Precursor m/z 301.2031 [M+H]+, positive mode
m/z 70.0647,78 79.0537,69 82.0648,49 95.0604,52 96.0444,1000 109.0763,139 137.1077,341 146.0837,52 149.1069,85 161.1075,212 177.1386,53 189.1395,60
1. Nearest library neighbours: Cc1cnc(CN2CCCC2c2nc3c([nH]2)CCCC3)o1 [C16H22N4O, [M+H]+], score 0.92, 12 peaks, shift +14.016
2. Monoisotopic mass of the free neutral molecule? 300.1950
3. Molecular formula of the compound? C17H24N4O
4. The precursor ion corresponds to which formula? C17H25N4O+
5. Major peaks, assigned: 161.1075 C10H13N2+, 137.1077 C8H13N2+, 96.0444 C5H6NO+
6. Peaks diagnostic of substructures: 70.0647 = pyrrolinium (proline/pyrrolidine immonium)
7. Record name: 1-methyl-2-{1-[(5-methyl-1,3-oxazol-2-yl)methyl]pyrrolidin-2-yl}-4,5,6,7-tetrahydro-1H-1,3-benzodiazole
8. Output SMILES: Cc1cnc(CN2CCCC2c2nc3c(n2C)CCCC3)o1
9. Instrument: Bruker timsTOF Pro 2
10. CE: 60 eV
11. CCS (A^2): 172.7
